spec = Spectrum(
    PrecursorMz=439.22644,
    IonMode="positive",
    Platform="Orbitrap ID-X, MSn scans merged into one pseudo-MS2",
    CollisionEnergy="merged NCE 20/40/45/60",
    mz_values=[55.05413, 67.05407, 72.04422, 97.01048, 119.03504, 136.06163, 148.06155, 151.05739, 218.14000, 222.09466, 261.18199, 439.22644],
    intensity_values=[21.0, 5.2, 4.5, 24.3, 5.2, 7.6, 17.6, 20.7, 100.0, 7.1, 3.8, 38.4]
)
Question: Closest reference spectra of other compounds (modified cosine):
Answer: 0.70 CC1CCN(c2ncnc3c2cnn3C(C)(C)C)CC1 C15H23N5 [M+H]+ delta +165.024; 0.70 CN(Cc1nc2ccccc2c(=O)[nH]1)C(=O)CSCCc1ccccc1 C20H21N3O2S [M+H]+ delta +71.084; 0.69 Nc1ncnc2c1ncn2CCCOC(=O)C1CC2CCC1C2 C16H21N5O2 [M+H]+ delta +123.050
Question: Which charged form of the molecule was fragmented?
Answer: [M+H]+
Question: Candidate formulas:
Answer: C19H36Cl2F4N2 (0.0 ppm), C18H30F4N6S (+0.6 ppm), C21H36ClFO6 (+1.6 ppm), C23H30N6OS (-2.3 ppm); 63 CHNOPSFCl formulas within 5 ppm
Question: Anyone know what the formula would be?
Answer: C23H30N6OS
Question: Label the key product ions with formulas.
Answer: 222.09466 C12H16NOS+, 218.14000 C11H16N5+, 151.05739 C9H11S+, 148.06155 C6H6N5+, 119.03504 C5H3N4+, 97.01048 C5H5S+, 67.05407 C5H7+, 55.05413 C4H7+
Question: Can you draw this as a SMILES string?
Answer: C1CCCN(c2ncnc3c2cnn3CCNC(=O)C2(c3cccs3)CCCC2)CC1
